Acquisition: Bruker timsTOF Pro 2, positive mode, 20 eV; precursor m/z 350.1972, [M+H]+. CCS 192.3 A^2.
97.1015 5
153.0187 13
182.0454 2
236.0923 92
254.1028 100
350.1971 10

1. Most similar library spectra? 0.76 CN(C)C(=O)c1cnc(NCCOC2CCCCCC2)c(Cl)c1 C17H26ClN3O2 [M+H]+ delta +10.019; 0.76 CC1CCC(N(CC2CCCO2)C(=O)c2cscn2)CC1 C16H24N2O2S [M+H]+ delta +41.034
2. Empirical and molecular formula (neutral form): C19H27NO5
3. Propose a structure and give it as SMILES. Cc1cc(C(=O)N2CCC(OC3CCC(C)CC3)CC2)oc1C(=O)O
